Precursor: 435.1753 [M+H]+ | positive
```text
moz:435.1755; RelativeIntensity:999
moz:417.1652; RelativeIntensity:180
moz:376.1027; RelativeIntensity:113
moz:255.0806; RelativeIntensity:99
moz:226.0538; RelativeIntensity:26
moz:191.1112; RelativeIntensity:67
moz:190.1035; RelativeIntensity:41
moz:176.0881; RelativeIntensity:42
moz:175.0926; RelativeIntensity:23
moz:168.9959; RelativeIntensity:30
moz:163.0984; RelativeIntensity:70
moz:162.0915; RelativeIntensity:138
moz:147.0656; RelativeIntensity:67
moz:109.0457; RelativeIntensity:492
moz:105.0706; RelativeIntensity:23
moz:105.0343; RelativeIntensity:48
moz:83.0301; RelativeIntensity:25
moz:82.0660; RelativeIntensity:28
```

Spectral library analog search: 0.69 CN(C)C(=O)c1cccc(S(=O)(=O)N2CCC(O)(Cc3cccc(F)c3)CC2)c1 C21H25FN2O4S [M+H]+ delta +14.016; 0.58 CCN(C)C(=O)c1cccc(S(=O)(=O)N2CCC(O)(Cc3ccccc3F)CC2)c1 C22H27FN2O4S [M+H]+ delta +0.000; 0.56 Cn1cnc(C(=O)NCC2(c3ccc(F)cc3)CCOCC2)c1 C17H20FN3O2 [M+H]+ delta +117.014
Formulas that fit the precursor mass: C22H27FN2O4S (+1.1 ppm), C23H20F2N6O (+3.1 ppm), C24H25F3O4 (-5.7 ppm), C17H33ClF2N2O2S2 (+9.3 ppm); 194 CHNOPSFCl formulas within 10 ppm
Elemental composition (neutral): C22H27FN2O4S
Tentative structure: CCN(C)C(=O)c1cccc(S(=O)(=O)N2CCC(CO)(Cc3ccc(F)cc3)C2)c1
What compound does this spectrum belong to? N-ethyl-3-({3-[(4-fluorophenyl)methyl]-3-(hydroxymethyl)pyrrolidin-1-yl}sulfonyl)-N-methylbenzamide
Instrument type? Bruker timsTOF Pro 2
Collision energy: stepped 20/40/60 eV
Collision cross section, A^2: 198.2
